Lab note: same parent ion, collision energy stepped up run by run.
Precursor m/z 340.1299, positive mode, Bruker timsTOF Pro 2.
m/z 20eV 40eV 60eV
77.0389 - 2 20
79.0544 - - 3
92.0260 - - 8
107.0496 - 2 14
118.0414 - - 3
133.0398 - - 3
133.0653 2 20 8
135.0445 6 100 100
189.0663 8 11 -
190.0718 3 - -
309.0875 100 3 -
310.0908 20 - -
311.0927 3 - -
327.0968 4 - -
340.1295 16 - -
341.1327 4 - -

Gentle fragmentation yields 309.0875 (C17H13N2O4+) as the main ion, while stronger fragmentation makes 135.0445 (C8H7O2+) the main ion.
The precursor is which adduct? [M+H]+. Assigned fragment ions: 309.0875 C17H13N2O4+; 189.0663 C10H9N2O2+; 135.0445 C8H7O2+; 107.0496 C7H7O+; 77.0389 C6H5+. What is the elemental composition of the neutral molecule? C18H17N3O4. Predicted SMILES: CNC(=O)c1cccc(OCc2nnc(-c3ccc(OC)cc3)o2)c1. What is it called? 3-{[5-(4-methoxyphenyl)-1,3,4-oxadiazol-2-yl]methoxy}-N-methylbenzamide.
